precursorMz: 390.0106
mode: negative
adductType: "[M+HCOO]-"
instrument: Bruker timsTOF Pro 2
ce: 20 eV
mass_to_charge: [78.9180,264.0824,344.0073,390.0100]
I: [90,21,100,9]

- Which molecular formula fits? C12H16BrN3O2S
- Hallmark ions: 78.9180 = bromide
- Annotation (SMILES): CN1CC(NC(=O)NCc2ccsc2Br)CCC1=O
